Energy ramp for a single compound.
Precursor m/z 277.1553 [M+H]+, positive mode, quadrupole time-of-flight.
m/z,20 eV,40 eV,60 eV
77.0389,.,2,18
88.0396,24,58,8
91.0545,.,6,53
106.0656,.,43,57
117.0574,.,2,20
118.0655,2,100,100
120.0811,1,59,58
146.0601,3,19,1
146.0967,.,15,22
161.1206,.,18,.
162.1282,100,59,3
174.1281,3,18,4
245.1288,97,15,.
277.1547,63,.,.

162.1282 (C11H16N+) is most intense at low collision energy but is overtaken by 118.0655 (C8H8N+) at high collision energy.
{"fragments": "245.1288 C14H17N2O2+, 174.1281 C12H16N+, 162.1282 C11H16N+, 161.1206 C11H15N+, 146.0967 C10H12N+, 146.0601 C9H8NO+, 120.0811 C8H10N+, 118.0655 C8H8N+", "formula": "C15H20N2O3", "smiles": "COC(=O)NCC(=O)N1CCCC(C)c2ccccc21", "name": "methyl N-[2-(5-methyl-2,3,4,5-tetrahydro-1H-1-benzazepin-1-yl)-2-oxoethyl]carbamate"}
